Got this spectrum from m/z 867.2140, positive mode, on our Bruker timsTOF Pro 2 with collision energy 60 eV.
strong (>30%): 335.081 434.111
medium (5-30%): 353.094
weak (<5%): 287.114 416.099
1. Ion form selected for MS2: [2M+H]+
2. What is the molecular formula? C16H18F3N5O4S
